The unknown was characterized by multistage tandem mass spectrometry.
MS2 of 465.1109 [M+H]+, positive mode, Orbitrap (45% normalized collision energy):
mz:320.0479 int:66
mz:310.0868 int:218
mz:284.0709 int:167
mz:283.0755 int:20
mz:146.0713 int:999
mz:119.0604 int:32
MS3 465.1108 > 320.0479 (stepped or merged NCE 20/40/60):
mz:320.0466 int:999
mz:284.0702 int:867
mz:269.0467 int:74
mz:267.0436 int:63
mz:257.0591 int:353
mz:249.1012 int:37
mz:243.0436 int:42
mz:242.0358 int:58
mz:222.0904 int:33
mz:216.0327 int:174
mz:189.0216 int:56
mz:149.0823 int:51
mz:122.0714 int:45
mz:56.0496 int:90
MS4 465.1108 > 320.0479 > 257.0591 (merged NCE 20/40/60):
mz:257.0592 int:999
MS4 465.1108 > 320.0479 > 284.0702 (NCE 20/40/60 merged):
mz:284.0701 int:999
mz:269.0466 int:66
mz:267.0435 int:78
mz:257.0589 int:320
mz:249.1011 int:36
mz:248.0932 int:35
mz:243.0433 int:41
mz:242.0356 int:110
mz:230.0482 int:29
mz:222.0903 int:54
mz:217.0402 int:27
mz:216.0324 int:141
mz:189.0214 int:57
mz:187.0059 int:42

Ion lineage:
C22H19Cl2N8+ -(C8H7N3)-> C14H12Cl2N5+ -(ClH)-> C14H11ClN5+
{"formula": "C22H18Cl2N8", "class": "Diazines / Pyrimidines and pyrimidine derivatives", "smiles": "Cc1cnc(-c2cnc(NCCNc3ccc(C#N)cn3)nc2-c2ccc(Cl)cc2Cl)[nH]1"}
